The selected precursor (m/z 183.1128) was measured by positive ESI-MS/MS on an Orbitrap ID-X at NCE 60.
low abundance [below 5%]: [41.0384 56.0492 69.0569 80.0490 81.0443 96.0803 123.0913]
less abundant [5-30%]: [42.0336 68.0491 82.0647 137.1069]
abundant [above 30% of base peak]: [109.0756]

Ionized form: [M+H]+. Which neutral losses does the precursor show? CH2O2 (formic acid (or H2O + CO)) to 137.1069; C3H6O2 (C3H6O2 (methyl acetate or propionic acid)) to 109.0756. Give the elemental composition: C9H14N2O2. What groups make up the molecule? carboxylic acid; pyrazole. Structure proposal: CCn1nc(C)c(CC(=O)O)c1C.
